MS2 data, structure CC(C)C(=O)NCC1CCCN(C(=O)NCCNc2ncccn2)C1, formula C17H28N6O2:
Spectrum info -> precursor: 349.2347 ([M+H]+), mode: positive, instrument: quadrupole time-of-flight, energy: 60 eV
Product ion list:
High (over 30%): 122.072 [C6H8N3+]
Mid (5 to 30%): 80.051 [C5H6N+],95.062 [C5H7N2+],96.057 [C4H6N3+],98.098 [C6H12N+],115.124 [C6H15N2+],141.103 [C7H13N2O+],165.078 [C7H9N4O+]
Collision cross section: 181.6
